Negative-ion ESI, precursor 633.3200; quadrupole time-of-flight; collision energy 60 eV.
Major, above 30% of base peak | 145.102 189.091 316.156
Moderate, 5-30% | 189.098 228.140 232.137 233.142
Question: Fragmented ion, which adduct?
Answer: [2M-H]-
Question: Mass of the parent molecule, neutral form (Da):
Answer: 317.1627
Question: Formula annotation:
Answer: C18H23NO4
Question: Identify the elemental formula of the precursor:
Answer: C36H45N2O8-
Question: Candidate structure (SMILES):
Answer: CC1(C(=O)N2CCOC(CC(=O)O)C2)CCCc2ccccc21
